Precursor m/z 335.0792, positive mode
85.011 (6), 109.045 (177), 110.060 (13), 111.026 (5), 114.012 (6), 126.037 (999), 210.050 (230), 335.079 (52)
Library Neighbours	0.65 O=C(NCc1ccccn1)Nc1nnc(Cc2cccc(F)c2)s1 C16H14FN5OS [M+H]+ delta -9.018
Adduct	[M+H]+
Candidate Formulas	C11H20F2O5S2 (-0.3 ppm), C15H15FN4S2 (-0.9 ppm), C12H16FN2O6P (-3.2 ppm); 46 CHNOPSFCl formulas within 5 ppm
Formula	C15H15FN4S2
Fragments	210.050 C9H9FN3S+; 126.037 C6H8NS+; 109.045 C7H6F+
Name	3-[(2-fluorobenzyl)sulfanyl]-N-[(3-methylthiophen-2-yl)methyl]-4H-1,2,4-triazol-4-amine
Smiles	Cc1ccsc1CNn1cnnc1SCc1ccccc1F
Instrument	Orbitrap ID-X
Collision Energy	20% (normalized)
